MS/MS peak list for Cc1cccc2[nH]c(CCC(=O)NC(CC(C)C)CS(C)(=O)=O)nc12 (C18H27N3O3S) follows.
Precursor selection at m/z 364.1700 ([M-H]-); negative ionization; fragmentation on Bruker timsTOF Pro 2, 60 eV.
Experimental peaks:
m/z:
185.0743,184.0885,159.0929,157.0774,156.0692,144.0691,131.0616,93.0021,78.9865,77.9785
norm. int.:
22,32,8,100,4,37,32,9,4,3
ion:
-,C11H10N3-,C10H11N2-,C10H9N2-,-,C9H8N2-,C8H7N2-,C2H5O2S-,CH3O2S-,CH2O2S-
